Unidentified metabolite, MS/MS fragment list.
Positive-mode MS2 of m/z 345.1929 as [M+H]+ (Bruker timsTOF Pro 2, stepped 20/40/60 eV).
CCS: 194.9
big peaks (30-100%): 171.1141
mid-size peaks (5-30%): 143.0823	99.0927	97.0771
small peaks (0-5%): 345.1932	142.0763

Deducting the [M+H]+ adduct from the precursor gives 345.1929 - 1.0073 = 344.1856 Da.
41 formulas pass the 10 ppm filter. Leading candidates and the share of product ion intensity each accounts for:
C15H25FN4O4 -1.0 ppm, 100%
C18H24N4O3 +2.3 ppm, 100%
C16H29N2O4P -2.5 ppm, 100%
C12H25N8O2P +5.3 ppm, 100%
C11H21FN10O2 +6.8 ppm, 100%
Tie-break: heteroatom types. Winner C18H24N4O3 (+2.3 ppm, RDBE 9); runner-up C15H25FN4O4 needs more element kinds.
Interpretation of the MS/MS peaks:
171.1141 C8H15N2O2+, loss of C10H10N2O
143.0823 C6H11N2O2+, loss of C12H14N2O
99.0927 C5H11N2+, loss of C13H14N2O3
97.0771 C5H9N2+, loss of C13H16N2O3
Each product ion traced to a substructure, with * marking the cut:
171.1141 *CN1CCN(C(=O)OCC)CC1
99.0927 *CN1CCN(*)CC1
97.0771 *CN1CCN(*)CC1
Verdict: CCOC(=O)N1CCN(Cc2nnc(Cc3ccccc3C)o2)CC1 (formula C18H24N4O3).
